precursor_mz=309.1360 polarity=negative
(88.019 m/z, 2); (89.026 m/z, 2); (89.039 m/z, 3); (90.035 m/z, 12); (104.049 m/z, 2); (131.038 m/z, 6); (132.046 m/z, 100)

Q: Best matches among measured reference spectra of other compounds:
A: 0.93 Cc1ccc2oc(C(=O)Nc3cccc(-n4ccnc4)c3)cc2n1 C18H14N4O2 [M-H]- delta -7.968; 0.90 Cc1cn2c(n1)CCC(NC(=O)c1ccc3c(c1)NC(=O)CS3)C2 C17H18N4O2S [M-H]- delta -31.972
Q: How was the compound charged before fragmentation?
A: [M-H]-
Q: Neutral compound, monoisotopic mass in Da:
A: 310.1430
Q: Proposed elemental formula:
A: C17H18N4O2
Q: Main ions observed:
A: 132.046 C8H6NO-; 90.035 C6H4N-
Q: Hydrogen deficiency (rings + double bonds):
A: 11
Q: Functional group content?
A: amide, pyridine, furan, pyrazole
Q: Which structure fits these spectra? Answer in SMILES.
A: C1CC1C(C)n1nccc1NC(=O)c1cc2nc(C)ccc2o1
Q: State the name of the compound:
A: N-[1-(1-cyclopropylethyl)-1H-pyrazol-5-yl]-5-methylfuro[3,2-b]pyridine-2-carboxamide
Q: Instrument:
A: Bruker timsTOF Pro 2
Q: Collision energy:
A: 60 eV
Q: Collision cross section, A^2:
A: 180.2
